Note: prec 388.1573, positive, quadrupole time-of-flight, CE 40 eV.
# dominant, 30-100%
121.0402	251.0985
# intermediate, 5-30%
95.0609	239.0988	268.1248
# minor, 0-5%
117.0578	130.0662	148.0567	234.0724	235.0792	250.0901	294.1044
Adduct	[M+H]+
Neutral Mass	387.1495
Formula	C22H18FN5O
Fragments	294.1044 C17H13FN3O+, 268.1248 C16H15FN3+, 251.0985 C16H12FN2+, 250.0901 C16H11FN2+, 239.0988 C15H12FN2+, 234.0724 C16H9FN+, 121.0402 C6H5N2O+, 95.0609 C5H7N2+
Smiles	O=C(NCc1cn(-c2ccccc2)nc1-c1ccc(F)cc1)Nc1cccnc1
Name	3-{[3-(4-fluorophenyl)-1-phenyl-1H-pyrazol-4-yl]methyl}-1-(pyridin-3-yl)urea
